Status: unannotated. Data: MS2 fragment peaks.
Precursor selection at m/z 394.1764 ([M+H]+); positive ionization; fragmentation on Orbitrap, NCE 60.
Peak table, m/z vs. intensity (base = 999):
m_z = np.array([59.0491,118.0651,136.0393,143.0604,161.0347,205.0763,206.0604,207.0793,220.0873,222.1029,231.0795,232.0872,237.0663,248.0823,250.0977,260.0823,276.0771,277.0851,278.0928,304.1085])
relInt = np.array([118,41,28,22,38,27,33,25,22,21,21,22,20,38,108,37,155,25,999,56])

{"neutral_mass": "393.1689", "precursor_ion": "C22H24N3O4+", "fragments": "278.0928 C16H12N3O2+; 276.0771 C16H10N3O2+; 59.0491 C3H7O+", "formula": "C22H23N3O4", "rdbe": "13", "class": "Organoheterocyclic compounds > Diazanaphthalenes > Benzodiazines", "groups": "methoxy, aniline nitrogen, benzene ring, pyrimidine, alkyne", "name": "Erlotinib", "smiles": "C#Cc1cccc(Nc2ncnc3cc(OCCOC)c(OCCOC)cc23)c1"}
